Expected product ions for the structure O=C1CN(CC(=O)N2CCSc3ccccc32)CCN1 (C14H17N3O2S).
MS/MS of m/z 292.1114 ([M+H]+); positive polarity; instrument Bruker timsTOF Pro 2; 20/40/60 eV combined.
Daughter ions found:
low: m/z 136.022; 221.075
mid: m/z 164.054; 190.033; 292.113
high: m/z 85.077; 113.072; 264.117
Ion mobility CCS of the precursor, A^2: 169.0
